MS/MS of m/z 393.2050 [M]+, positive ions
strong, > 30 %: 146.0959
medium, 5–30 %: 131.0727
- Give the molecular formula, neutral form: C23H27N3O3
- Compound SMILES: CC(C(=O)NCc1ccc(C(=O)N2CCOCC2)cc1)N1CCc2ccccc21
- Which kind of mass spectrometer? Orbitrap ID-X
- Which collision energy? NCE 60
